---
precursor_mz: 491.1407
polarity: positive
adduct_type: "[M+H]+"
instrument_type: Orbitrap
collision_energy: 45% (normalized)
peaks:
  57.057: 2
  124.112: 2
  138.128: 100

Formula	C24H25Cl2FN4O2
Fragments	138.128 C9H16N+
Smiles	COc1cc2c(Nc3ccc(Cl)c(Cl)c3F)ncnc2cc1OCC1CC2CN(C)CC2C1
Name	Tesevatinib
